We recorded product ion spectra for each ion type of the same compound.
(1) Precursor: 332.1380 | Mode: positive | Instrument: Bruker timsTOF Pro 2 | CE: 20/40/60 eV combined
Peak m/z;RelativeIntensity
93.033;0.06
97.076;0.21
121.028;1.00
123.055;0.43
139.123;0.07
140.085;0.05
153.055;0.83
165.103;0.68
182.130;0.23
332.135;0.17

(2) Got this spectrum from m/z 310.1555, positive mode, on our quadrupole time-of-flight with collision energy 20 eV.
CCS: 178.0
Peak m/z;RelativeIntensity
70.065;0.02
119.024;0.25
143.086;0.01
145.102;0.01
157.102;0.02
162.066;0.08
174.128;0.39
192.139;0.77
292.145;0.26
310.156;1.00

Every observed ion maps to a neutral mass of 309.1488 from 332.1380 as [M+Na]+, 309.1482 from 310.1555 as [M+H]+.
Suggest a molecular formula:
C18H19N3O2
Fragment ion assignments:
from the [M+Na]+ precursor, 165.103 C9H13N2O+, 153.055 C9H8NNa+, 123.055 C6H7N2O+, 121.028 C7H5O2+, 93.033 C6H5O+
Common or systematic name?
4-[(3R,4R)-3-(hydroxymethyl)-4-phenylpiperidine-1-carbonyl]-1H-pyrrole-2-carbonitrile
Which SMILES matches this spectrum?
c1[nH]c(C#N)cc1C(=O)N1CCC(c2ccccc2)C(CO)C1
